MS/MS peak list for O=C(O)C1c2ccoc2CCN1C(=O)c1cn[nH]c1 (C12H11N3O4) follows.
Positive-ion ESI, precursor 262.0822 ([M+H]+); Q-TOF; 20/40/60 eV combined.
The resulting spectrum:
strong (>30%): 95.0246 122.0605 168.0663
medium (5-30%): 139.0399 216.0777
weak (<5%): 94.0658 111.0445 121.0289 150.0553 151.0400
CCS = 155.4
